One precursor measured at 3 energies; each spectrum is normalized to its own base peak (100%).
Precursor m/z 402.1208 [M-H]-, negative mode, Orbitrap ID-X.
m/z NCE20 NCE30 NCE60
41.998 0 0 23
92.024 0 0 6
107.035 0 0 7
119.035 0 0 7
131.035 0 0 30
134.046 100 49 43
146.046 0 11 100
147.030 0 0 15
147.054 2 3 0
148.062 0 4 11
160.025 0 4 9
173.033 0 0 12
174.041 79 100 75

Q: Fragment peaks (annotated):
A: 41.998 CNO-
Q: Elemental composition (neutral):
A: C21H17N5O4
Q: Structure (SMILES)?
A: O=C(O)Cn1cnc2c(NC(=O)OC(c3ccccc3)c3ccccc3)ncnc21
